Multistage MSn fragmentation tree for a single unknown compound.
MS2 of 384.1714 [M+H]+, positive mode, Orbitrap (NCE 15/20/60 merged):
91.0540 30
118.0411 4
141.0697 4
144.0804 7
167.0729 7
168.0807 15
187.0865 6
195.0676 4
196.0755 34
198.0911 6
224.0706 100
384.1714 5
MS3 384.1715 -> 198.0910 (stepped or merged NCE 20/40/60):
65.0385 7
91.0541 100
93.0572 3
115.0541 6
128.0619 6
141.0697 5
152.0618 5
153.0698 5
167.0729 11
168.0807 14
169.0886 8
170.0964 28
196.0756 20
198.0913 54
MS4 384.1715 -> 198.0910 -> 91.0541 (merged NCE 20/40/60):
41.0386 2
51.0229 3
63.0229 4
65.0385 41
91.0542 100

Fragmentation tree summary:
C24H22N3O2+ -(C11H10N2O)-> C13H12NO+ -(C6H5NO)-> C7H7+
{"formula": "C24H21N3O2", "class": "Indoles", "smiles": "O=C(NCCc1c[nH]c2ccccc12)c1cc2occc2n1Cc1ccccc1"}
